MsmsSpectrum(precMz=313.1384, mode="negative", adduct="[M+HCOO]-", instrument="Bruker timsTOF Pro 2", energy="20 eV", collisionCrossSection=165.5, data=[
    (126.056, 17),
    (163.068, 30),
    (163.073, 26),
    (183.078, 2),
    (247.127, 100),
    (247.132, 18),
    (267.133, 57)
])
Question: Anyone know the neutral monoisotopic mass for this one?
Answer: 268.1399
Question: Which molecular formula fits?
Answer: C11H19F3N2O2
Question: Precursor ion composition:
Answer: C12H20F3N2O4-
Question: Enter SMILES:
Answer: OC1(C)CC(NC(=O)NC(C(C)C)C(F)(F)F)C1
Question: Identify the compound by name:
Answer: 1-[(1r,3s)-3-hydroxy-3-methylcyclobutyl]-3-[(2S)-1,1,1-trifluoro-3-methylbutan-2-yl]urea
